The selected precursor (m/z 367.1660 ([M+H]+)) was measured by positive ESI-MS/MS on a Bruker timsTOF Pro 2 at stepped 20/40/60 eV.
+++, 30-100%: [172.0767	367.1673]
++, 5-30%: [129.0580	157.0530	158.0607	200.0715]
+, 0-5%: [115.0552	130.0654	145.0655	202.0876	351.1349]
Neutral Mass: 366.1580
Formula: C21H22N2O4
Fragments: 200.0715 C12H10NO2+; 172.0767 C11H10NO+; 158.0607 C10H8NO+; 157.0530 C10H7NO+; 129.0580 C9H7N+
Groups: amide; methoxy; benzene ring; pyridine
Smiles: COc1ccc2nc(C)c(C(=O)N(C)c3ccc(OC)c(OC)c3)cc2c1
